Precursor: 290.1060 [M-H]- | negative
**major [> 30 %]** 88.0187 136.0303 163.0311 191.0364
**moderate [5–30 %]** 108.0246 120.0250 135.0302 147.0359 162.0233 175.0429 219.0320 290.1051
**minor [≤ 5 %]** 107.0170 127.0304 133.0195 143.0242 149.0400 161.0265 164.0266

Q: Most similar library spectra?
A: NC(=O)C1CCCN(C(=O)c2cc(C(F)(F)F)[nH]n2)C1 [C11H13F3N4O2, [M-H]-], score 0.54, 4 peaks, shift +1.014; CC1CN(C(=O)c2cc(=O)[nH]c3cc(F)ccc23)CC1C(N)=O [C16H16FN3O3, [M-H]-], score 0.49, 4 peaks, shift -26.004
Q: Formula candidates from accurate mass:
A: C13H14FN5O2 (+0.4 ppm), C8H17F4N5S (-2.8 ppm), C12H18FNO6 (+5.0 ppm), C6H19F2N7S2 (+7.3 ppm), C13H19F2NO2S (+9.7 ppm); 30 CHNOPSFCl formulas within 10 ppm
Q: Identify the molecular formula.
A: C13H14FN5O2
Q: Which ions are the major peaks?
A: 219.0320 C9H4FN4O2-; 175.0429 C8H4FN4-; 164.0266 C7H3FN3O-; 161.0265 C7H2FN4-; 136.0303 C6H3FN3-
Q: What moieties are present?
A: amide; benzene ring; pyrrolidine; aryl fluoride
Q: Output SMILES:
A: O=C(NCC(=O)N1CCCC1)c1cc(F)cc2n[nH]nc12
Q: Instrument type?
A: Bruker timsTOF Pro 2
Q: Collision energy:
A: 40 eV
Q: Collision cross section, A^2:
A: 175.3
